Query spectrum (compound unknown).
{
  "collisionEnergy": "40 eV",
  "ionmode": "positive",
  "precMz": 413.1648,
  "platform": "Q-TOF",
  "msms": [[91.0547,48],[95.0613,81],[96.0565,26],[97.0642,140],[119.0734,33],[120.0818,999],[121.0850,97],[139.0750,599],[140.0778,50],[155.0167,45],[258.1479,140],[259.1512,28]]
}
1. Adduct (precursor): [M+H]+
2. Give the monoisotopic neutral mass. 412.1569
3. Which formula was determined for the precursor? C21H25N4O3S+
4. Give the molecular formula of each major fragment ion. 155.0167 C7H7O2S+, 120.0818 C8H10N+, 119.0734 C8H9N+, 91.0547 C7H7+
5. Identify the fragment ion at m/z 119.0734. C8H9N+
6. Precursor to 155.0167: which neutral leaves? C14H18N4O
7. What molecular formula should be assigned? C21H24N4O3S
8. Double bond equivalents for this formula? 12
9. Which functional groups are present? amide; aniline nitrogen; sulfonamide; benzene ring; pyrazole
10. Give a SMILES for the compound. Cc1ccc(N(CCC(=O)Nc2cnn(C)c2)S(=O)(=O)c2ccc(C)cc2)cc1
11. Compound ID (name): N-(1-methyl-1H-pyrazol-4-yl)-3-[N-(4-methylphenyl)-4-methylbenzenesulfonamido]propanamide
